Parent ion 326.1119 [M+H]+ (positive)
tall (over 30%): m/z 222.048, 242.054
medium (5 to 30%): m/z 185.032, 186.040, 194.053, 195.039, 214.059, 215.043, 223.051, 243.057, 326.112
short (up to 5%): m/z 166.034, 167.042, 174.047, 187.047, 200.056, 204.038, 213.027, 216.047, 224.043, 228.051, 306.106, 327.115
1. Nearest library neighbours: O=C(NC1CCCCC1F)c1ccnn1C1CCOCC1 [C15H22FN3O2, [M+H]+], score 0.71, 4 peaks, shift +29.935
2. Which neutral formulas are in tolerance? C12H16ClN7O2 (-2.4 ppm), C15H14F3N3O2 (+2.5 ppm), C13H11N9O2 (+3.2 ppm), C15H17F2N3OS (-4.4 ppm), C12H18ClF6N (+4.4 ppm); 60 CHNOPSFCl formulas within 10 ppm
3. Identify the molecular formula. C15H14F3N3O2
4. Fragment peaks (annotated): 242.054 C10H7F3N3O+; 222.048 C10H6F2N3O+; 215.043 C9H6F3N2O+; 214.059 C9H7F3N3+; 213.027 C9H4F3N2O+; 194.053 C9H6F2N3+; 186.040 C8H5F3N2+; 185.032 C8H4F3N2+
5. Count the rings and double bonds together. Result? 9
6. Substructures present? amide; pyridine; imidazole; trifluoromethyl
7. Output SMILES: O=C(c1ccc2nc(C(F)(F)F)cn2c1)N1CC2(CCCO2)C1
8. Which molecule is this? 2-[2-(trifluoromethyl)imidazo[1,2-a]pyridine-6-carbonyl]-5-oxa-2-azaspiro[3.4]octane
9. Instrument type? Bruker timsTOF Pro 2
10. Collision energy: 40 eV
11. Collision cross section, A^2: 177.7
